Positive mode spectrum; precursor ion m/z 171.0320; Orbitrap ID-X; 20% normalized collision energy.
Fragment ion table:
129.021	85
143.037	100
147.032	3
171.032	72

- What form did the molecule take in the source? [M+H-H2O]+
- State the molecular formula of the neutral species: C7H9ClN2O2
- Main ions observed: 143.037 C6H8ClN2+, 129.021 C5H6ClN2+
- Double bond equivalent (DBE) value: 4
- Can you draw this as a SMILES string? Cn1cc(Cl)c(CCC(=O)O)n1
- State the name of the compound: 3-(4-chloro-1-methyl-1H-pyrazol-3-yl)propanoic acid
